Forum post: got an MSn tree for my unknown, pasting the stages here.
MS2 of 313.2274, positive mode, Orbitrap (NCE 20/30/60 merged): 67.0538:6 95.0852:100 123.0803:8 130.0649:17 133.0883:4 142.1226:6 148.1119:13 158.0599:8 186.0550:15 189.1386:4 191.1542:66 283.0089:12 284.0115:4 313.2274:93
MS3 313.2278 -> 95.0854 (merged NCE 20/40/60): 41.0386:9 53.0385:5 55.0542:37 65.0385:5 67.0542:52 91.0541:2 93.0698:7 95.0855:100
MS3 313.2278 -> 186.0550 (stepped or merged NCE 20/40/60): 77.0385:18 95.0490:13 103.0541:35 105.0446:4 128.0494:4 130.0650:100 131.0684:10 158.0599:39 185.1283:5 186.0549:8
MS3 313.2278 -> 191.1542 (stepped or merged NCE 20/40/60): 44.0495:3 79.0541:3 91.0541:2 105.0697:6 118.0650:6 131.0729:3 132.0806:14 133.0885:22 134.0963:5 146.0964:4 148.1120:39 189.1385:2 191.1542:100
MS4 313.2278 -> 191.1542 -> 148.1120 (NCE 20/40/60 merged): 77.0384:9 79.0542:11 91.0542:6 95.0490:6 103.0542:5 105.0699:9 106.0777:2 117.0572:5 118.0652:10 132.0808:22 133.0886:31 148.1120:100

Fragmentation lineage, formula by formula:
C20H29N2O+ -(C13H18N2O)-> C7H11+
C20H29N2O+ -(C8H10O)-> C12H19N2+ -(C2H5N)-> C10H14N+
ADDUCT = [M+H]+
FORMULA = C20H28N2O
NAME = 1-(bicyclo[2.2.1]hept-2-ylcarbonyl)-4-(2,3-dimethylphenyl)piperazine
SMILES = Cc1cccc(N2CCN(C(=O)C3CC4CCC3C4)CC2)c1C
